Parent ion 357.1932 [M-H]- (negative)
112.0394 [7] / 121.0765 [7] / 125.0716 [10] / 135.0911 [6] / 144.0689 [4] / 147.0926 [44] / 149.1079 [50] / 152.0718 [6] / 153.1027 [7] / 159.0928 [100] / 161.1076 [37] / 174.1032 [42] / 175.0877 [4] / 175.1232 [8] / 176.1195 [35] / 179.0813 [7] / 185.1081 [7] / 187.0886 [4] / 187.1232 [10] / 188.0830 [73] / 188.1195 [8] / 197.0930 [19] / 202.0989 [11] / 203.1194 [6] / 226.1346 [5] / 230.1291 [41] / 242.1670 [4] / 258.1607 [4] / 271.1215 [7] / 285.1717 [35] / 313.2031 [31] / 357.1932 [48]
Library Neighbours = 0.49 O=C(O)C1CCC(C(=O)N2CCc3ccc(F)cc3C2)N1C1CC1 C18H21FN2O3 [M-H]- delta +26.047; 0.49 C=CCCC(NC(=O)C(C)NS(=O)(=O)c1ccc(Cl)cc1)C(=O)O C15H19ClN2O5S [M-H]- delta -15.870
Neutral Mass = 358.2005
Formula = C19H26N4O3
Fragments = 188.0830 C10H10N3O-; 159.0928 C10H11N2-; 149.1079 C9H13N2-
Smiles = CC(C)c1ncc2c(n1)CCN(C(=O)C1CCC(C(=O)O)N1C1CC1)C2
Instrument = Bruker timsTOF Pro 2
Collision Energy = 40 eV
Ccs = 190.2
